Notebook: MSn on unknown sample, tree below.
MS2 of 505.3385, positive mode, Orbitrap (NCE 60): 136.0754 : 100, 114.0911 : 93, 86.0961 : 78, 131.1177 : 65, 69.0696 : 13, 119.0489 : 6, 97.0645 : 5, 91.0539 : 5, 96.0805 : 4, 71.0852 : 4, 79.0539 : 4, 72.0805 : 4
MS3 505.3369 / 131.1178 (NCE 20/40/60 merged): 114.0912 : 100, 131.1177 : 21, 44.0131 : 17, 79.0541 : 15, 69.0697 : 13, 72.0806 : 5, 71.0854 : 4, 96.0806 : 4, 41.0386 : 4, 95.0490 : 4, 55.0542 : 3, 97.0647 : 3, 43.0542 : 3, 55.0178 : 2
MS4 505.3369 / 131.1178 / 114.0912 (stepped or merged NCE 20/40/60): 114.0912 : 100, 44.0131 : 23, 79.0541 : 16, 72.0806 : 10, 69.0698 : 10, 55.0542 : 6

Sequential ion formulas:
C27H45N4O5+, minus C21H30N2O4 gives C6H15N2O+, minus H3N gives C6H12NO+
1. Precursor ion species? [M+H]+
2. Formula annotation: C27H44N4O5
3. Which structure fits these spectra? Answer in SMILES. C(=O)(CCCCC)NC(Cc1ccc(O)cc1)C(=O)NC(C(=O)NCCCCCC(N)=O)C(C)CC
4. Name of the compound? dihexa
